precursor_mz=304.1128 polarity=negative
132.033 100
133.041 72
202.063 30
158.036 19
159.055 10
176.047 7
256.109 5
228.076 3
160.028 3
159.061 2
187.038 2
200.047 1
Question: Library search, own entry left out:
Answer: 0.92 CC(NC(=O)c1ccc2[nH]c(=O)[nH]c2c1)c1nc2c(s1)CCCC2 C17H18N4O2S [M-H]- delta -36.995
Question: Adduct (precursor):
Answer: [M-H]-
Question: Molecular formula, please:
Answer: C15H19N3O2S
Question: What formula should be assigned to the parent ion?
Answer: C15H18N3O2S-
Question: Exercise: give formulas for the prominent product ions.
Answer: 256.109 C14H14N3O2-, 228.076 C12H10N3O2-, 202.063 C10H8N3O2-, 176.047 C8H6N3O2-, 158.036 C8H4N3O-, 133.041 C7H5N2O-, 132.033 C7H4N2O-
Question: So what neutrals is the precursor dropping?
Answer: CH4S (methanethiol) to 256.109
Question: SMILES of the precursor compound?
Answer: CSC1CCCC(NC(=O)c2ccc3[nH]c(=O)[nH]c3c2)C1
Question: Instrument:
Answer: Bruker timsTOF Pro 2
Question: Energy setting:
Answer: 60 eV
Question: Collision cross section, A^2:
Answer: 184.3
